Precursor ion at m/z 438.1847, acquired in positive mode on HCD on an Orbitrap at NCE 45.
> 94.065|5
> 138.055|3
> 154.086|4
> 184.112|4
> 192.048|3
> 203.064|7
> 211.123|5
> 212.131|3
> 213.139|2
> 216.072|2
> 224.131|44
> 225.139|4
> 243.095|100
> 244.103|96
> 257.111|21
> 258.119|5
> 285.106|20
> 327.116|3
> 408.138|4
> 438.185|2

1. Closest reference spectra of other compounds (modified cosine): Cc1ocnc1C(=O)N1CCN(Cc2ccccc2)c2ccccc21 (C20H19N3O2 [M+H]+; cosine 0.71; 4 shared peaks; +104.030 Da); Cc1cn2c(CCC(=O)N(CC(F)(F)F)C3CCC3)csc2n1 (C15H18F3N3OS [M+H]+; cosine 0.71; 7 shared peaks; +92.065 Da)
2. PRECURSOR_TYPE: [M+H]+
3. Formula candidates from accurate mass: C24H27N3O3S (+0.3 ppm), C22H29FNO5P (+1.6 ppm), C24H25ClFN5 (-1.9 ppm), C24H30ClF2NS (+4.3 ppm), C16H26ClF2N7O3 (+4.7 ppm); 83 CHNOPSFCl formulas within 5 ppm
4. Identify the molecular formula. C24H27N3O3S
5. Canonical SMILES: C1(c2ccc(C)cc2)=NC2(CCCC2)N=C1SCC(=O)Nc1cc(OC)ccc1OC
